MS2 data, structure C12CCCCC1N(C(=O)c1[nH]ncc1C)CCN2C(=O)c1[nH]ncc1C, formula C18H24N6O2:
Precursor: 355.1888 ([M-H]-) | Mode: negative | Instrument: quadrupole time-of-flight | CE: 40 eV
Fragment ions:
80.051 = 51
81.046 = 305
124.051 = 92
125.035 = 35
150.067 = 1000
204.115 = 167
247.157 = 249
CCS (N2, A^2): 184.9
